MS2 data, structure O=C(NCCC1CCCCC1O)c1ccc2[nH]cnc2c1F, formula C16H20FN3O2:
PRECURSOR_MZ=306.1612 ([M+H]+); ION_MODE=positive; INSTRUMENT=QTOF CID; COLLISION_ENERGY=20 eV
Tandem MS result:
163.0311;1.000,
288.1509;0.787,
192.0578;0.228,
180.0577;0.149,
306.1620;0.058
CCS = 172.9
